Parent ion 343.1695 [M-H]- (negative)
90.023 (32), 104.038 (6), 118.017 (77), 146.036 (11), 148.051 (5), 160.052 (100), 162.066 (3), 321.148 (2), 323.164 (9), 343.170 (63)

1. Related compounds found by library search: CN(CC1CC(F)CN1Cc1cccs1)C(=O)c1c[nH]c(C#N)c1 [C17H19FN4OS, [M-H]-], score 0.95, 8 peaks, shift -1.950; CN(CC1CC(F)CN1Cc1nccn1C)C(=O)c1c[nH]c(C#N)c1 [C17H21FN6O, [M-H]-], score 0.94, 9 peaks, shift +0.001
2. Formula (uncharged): C17H21FN6O
3. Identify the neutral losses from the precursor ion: FH (hydrogen fluoride) to 323.164
4. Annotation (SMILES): CN(CC1CC(F)CN1Cc1ccnn1C)C(=O)c1c[nH]c(C#N)c1
5. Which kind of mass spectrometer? Bruker timsTOF Pro 2
6. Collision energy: 40 eV
7. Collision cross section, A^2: 181.9
